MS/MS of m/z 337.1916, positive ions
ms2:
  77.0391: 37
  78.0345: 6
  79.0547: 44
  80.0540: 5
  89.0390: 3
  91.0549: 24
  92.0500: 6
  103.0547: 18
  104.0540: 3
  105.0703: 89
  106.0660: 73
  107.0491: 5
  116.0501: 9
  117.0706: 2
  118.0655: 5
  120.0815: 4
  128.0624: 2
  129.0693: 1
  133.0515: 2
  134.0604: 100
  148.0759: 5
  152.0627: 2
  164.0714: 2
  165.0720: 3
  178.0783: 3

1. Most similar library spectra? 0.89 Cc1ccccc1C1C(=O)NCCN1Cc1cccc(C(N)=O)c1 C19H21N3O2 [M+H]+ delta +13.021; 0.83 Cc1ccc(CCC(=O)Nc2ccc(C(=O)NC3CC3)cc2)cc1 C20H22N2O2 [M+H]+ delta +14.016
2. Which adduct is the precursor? [M+H]+
3. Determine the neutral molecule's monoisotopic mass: 336.1838
4. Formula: C21H24N2O2
5. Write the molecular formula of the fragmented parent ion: C21H25N2O2+
6. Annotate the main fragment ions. 134.0604 C8H8NO+; 106.0660 C7H8N+; 105.0703 C8H9+; 79.0547 C6H7+; 77.0391 C6H5+
7. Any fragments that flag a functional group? 91.0549 = benzyl/tropylium, 77.0391 = phenyl
8. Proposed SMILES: CC(CC(=O)N(Cc1cccc(C(N)=O)c1)C1CC1)c1ccccc1
9. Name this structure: 3-[(N-cyclopropyl-3-phenylbutanamido)methyl]benzamide
10. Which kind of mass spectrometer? Bruker timsTOF Pro 2
11. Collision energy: 60 eV
12. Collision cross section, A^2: 179.6
